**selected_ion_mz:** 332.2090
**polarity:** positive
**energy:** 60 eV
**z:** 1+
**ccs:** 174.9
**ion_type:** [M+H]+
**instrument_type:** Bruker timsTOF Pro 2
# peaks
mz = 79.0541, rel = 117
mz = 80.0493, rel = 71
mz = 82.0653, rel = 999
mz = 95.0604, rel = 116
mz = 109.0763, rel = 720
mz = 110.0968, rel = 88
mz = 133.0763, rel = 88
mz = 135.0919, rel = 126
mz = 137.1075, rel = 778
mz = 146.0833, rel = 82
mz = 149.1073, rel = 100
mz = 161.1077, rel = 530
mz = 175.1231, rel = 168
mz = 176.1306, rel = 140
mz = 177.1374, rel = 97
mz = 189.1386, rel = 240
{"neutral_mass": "331.2008", "precursor_ion": "C17H26N5O2+", "fragments": "189.1386 C12H17N2+; 176.1306 C11H16N2+; 175.1231 C11H15N2+; 161.1077 C10H13N2+; 137.1075 C8H13N2+; 135.0919 C8H11N2+; 109.0763 C6H9N2+; 82.0653 C5H8N+", "formula": "C17H25N5O2", "rdbe": "8", "groups": "methoxy, tertiary amine, pyrrolidine, imidazole", "smiles": "COCc1nc(CN2CCCC2c2nc3c(n2C)CCCC3)no1"}
